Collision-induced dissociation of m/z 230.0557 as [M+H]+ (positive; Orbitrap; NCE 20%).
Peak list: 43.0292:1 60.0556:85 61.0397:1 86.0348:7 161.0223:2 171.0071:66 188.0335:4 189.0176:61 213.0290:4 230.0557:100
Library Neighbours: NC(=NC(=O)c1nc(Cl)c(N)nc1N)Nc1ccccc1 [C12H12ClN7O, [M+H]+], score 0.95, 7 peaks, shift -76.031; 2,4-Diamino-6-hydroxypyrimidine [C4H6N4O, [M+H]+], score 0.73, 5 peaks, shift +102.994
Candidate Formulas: C11H7N3O3 (-1.4 ppm), C7H11F3NO2P (+2.1 ppm), C6H8ClN7O (+2.3 ppm), C6H7F4N3O2 (+4.3 ppm), C6H16ClN3S2 (+4.4 ppm); 7 CHNOPSFCl formulas within 5 ppm
Formula: C6H8ClN7O
Rdbe: 6
Class: Pyrazines
Groups: guanidine; aryl chloride
Smiles: NC(N)=NC(=O)c1nc(Cl)c(N)nc1N
Name: Amiloride
